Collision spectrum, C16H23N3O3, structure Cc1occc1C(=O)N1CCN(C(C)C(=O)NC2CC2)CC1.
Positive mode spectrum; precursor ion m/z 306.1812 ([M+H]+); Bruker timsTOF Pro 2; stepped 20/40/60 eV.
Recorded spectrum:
strong (>30%): 109.0293 113.1048 149.0558 102.1035 221.1298 98.0857 178.0869
weak (<5%): 229.0293 116.0246
CCS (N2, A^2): 176.2
